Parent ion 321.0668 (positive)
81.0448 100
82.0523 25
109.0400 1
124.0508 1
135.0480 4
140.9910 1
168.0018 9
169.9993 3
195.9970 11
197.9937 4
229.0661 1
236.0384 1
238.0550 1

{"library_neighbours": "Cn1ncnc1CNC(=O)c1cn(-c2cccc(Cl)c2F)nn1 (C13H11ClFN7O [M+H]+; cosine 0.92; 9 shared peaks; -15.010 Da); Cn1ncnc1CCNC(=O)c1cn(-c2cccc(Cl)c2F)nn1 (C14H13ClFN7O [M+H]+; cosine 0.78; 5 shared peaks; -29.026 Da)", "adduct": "[M+H]+", "formula": "C13H10ClFN6O", "fragments": "82.0523 C4H6N2+; 81.0448 C4H5N2+", "smiles": "O=C(NCc1ncc[nH]1)c1cn(-c2cccc(Cl)c2F)nn1", "instrument": "Bruker timsTOF Pro 2", "collision_energy": "40 eV", "ccs": "177.1"}
